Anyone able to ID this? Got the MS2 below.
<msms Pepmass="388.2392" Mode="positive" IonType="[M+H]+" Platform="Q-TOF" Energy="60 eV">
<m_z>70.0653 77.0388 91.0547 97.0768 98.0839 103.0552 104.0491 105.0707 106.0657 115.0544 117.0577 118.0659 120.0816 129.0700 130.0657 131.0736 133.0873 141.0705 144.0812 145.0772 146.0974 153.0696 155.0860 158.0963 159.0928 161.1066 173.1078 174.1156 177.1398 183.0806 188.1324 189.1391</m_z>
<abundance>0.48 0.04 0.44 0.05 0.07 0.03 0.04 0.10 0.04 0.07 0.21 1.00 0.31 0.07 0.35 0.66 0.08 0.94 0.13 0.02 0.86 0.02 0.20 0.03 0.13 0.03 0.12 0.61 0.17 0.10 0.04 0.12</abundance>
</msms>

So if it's [M+H]+, the molecule itself is 388.2392 - 1.0073 = 387.2319 Da.
formula_candidates=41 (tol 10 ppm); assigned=C25H29N3O; error=+2.2 ppm; rdbe=13
Candidate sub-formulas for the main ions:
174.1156 C11H14N2+, loss of C14H16NO
146.0974 C10H12N+, loss of C15H18N2O
141.0705 C11H9+, loss of C14H21N3O
131.0736 C9H9N+, loss of C16H21N2O
118.0659 C8H8N+, loss of C17H22N2O
91.0547 C7H7+, loss of C18H23N3O; benzyl/tropylium
70.0653 C4H8N+, loss of C21H22N2O
Substructure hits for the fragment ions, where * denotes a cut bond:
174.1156 *c1ccccc1N1CCN(C)CC1
141.0705 *Cc1ccc2ccccc2c1
91.0547 *Cc1ccccc1*
So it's CN1CCN(c2ccccc2CNC(=O)CCc2ccc3ccccc3c2)CC1, which fits C25H29N3O.
